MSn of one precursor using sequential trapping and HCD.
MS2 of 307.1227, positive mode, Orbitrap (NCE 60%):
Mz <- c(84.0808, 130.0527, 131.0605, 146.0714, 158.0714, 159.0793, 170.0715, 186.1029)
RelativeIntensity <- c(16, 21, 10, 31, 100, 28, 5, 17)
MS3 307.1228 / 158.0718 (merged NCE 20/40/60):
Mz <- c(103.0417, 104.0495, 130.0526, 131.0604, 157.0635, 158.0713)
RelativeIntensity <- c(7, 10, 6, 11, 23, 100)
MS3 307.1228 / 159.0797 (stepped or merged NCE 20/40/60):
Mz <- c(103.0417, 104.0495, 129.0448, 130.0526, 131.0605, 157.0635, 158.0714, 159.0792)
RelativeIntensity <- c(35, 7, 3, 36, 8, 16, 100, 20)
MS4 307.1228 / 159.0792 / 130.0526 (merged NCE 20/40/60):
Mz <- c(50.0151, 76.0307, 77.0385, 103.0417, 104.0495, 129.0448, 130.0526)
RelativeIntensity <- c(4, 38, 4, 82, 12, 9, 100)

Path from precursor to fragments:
C14H19N4O2S+, minus C5H11NO2S gives C9H8N3+
C14H19N4O2S+, minus C5H10NO2S gives C9H9N3+, minus CH3N gives C8H6N2+
Question: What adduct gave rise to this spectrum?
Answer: [M+H]+
Question: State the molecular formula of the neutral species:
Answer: C14H18N4O2S
Question: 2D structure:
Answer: CS(=O)(=O)N1CCC(CNc2ncnc3ccccc23)C1
